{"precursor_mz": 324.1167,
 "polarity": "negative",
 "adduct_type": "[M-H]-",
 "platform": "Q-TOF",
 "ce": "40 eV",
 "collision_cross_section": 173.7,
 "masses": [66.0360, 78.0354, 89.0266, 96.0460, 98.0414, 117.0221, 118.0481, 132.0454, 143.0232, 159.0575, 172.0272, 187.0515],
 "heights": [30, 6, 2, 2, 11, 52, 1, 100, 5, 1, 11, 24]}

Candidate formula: C15H17F2N3O3
Can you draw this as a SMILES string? COc1cc(CNC(=O)N2CC(F)(F)CC2CO)ccc1C#N
Can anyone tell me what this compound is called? N-[(4-cyano-3-methoxyphenyl)methyl]-4,4-difluoro-2-(hydroxymethyl)pyrrolidine-1-carboxamide
